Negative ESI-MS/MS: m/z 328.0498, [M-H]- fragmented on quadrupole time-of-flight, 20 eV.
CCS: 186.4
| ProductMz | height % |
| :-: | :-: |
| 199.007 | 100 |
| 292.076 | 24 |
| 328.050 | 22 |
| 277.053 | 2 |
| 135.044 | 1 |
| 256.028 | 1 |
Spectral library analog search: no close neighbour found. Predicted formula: C13H15NO7S. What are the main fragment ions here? 199.007 C8H7O4S-. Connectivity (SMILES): C1(C(=O)O)CC(O)CN1S(=O)(=O)c1ccc2c(c1)OCCO2.
